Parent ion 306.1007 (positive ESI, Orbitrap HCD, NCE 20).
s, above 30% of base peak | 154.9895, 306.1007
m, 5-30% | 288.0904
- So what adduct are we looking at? [M+H]+
- Neutral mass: 305.0931
- Which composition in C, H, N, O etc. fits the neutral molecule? C15H16ClN3O2
- Peak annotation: 288.0904 C15H15ClN3O+, 154.9895 C7H4ClO2+
- Sum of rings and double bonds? 9
- functional_groups: amide; phenol; benzene ring; pyrazole; aryl chloride
- Tentative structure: O=C(Nc1cc(C2CCCC2)[nH]n1)c1cc(O)ccc1Cl
